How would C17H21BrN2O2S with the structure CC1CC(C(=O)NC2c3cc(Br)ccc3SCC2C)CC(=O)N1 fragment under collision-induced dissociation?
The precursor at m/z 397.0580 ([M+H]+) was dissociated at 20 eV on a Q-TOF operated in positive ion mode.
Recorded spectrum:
140.071 = 16, 157.098 = 74, 162.050 = 20, 240.969 = 100, 397.059 = 7
Collision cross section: 183.9
